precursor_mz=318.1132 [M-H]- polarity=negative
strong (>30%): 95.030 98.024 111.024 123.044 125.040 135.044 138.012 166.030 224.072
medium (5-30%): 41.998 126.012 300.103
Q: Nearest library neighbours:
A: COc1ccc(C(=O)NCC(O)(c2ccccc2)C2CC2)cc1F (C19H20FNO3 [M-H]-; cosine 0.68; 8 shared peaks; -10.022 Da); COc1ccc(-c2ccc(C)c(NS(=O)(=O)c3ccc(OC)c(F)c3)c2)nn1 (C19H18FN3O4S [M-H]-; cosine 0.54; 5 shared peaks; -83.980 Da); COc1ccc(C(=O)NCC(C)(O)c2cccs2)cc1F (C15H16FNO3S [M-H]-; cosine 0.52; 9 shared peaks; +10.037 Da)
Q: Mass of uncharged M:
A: 319.1220
Q: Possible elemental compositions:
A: C11H23ClFNO6 (+2.1 ppm), C15H26ClNS2 (+3.0 ppm), C13H17N7OS (-3.3 ppm), C17H18FNO4 (-4.7 ppm); 24 CHNOPSFCl formulas within 5 ppm
Q: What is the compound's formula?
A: C17H18FNO4
Q: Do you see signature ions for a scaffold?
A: 41.998 = cyanate
Q: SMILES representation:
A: COc1ccc(C(=O)NCC2(O)CCCc3occc32)cc1F
Q: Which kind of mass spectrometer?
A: Orbitrap ID-X
Q: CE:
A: NCE 45%
